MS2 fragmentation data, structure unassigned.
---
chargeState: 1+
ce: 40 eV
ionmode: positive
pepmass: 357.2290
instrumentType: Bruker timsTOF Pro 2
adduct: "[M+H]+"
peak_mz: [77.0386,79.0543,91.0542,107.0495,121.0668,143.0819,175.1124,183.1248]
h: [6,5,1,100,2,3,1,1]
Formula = C20H28N4O2
Smiles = COC1CN(Cc2ccccc2OC2CCCC2)CC1c1cn(C)nn1
